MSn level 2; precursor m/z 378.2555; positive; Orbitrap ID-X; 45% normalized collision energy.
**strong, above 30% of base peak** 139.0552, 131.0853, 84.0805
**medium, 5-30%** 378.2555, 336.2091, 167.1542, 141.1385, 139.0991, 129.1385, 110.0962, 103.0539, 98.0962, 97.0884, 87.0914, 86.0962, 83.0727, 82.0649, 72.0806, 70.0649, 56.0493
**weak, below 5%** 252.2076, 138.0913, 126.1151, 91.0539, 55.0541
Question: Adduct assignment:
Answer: [M+H]+
Question: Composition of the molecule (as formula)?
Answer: C21H32FN3O2
Question: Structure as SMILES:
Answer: CC(Oc1cccc(F)c1)C(=O)N1CCC(N2CCN(C(C)C)CC2)CC1
